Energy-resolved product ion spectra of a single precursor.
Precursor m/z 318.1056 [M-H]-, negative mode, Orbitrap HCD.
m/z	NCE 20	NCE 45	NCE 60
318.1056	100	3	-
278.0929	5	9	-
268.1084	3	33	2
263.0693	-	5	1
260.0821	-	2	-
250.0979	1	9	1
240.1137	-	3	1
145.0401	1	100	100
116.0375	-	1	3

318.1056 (C16H14F2N3O2-) dominates at low energy and 145.0401 (C8H5N2O-) at high energy.
Give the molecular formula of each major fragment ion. 268.1084 C15H14N3O2-; 145.0401 C8H5N2O-
Write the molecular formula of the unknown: C16H15F2N3O2
Molecule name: 3-{1,1-difluoro-6-azaspiro[2.5]octane-6-carbonyl}-2,7-naphthyridin-1-ol
Proposed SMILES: c1cncc2c(=O)[nH]c(C(=O)N3CCC4(CC3)CC4(F)F)cc12
